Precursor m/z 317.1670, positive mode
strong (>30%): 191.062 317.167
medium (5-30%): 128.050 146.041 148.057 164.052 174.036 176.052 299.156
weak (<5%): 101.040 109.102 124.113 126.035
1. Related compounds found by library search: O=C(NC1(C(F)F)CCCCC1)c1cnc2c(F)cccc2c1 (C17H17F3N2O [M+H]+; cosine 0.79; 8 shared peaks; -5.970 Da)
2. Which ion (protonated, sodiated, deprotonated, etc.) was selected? [M+H]+
3. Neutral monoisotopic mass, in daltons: 316.1587
4. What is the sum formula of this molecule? C18H21FN2O2
5. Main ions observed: 299.156 C18H20FN2O+, 191.062 C10H8FN2O+, 176.052 C10H7FNO+, 174.036 C10H5FNO+, 148.057 C9H7FN+, 146.041 C9H5FN+, 124.113 C8H14N+, 109.102 C8H13+
6. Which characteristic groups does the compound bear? amide, alcohol, benzene ring, pyridine, aryl fluoride
7. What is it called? N-(4-ethyl-4-hydroxycyclohexyl)-8-fluoroquinoline-3-carboxamide
8. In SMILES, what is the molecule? CCC1(O)CCC(NC(=O)c2cnc3c(F)cccc3c2)CC1
9. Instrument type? Bruker timsTOF Pro 2
10. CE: 20/40/60 eV combined
11. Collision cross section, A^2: 181.9
